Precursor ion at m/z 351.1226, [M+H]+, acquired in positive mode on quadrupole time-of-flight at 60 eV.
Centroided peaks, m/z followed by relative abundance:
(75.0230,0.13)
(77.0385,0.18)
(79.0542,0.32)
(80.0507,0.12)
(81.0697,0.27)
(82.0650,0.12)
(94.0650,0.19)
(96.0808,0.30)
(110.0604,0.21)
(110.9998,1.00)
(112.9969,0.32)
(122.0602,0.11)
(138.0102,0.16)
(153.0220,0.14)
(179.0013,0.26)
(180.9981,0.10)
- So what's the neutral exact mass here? 350.1146
- Deduce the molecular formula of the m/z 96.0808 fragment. C6H10N+
- Fragment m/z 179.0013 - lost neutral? C8H16N2O2
- What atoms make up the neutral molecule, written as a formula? C16H19ClN4O3
- SMILES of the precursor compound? CNC(=O)CC1(O)CCCN(c2nc(-c3cccc(Cl)c3)no2)C1
- Name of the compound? 2-{1-[3-(3-chlorophenyl)-1,2,4-oxadiazol-5-yl]-3-hydroxypiperidin-3-yl}-N-methylacetamide
